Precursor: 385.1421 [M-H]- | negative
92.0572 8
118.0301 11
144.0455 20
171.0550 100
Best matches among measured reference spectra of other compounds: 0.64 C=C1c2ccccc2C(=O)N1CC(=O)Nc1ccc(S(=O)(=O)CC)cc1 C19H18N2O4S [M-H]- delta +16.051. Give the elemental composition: C21H18N6O2. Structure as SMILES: Cc1nnc(-c2cccc(NC(=O)c3ccc(=O)n(-c4ccccc4)n3)c2)n1C. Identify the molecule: N-[3-(4,5-dimethyl-4H-1,2,4-triazol-3-yl)phenyl]-6-oxo-1-phenyl-1,6-dihydropyridazine-3-carboxamide. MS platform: Bruker timsTOF Pro 2. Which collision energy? 60 eV. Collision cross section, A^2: 202.6.
